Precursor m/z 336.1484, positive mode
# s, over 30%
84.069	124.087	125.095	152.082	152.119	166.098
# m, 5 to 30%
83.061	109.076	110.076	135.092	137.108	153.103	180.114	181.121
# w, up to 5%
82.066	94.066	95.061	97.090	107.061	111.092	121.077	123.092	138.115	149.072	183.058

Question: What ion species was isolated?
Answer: [M+H]+
Question: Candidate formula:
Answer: C17H22ClN3O2
Question: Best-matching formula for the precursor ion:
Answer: C17H23ClN3O2+
Question: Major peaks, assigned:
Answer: 183.058 C10H12ClO+, 180.114 C9H14N3O+, 166.098 C8H12N3O+, 152.119 C8H14N3+, 152.082 C7H10N3O+, 124.087 C6H10N3+, 109.076 C6H9N2+, 107.061 C6H7N2+
Question: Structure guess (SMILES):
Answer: Cc1cc(OC(C)C(=O)Nc2c(C)nn(C)c2C)cc(C)c1Cl
Question: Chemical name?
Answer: 2-(4-chloro-3,5-dimethylphenoxy)-N-(1,3,5-trimethyl-1H-pyrazol-4-yl)propanamide
Question: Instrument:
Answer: Bruker timsTOF Pro 2
Question: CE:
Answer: 40 eV
Question: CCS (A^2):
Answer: 184.6
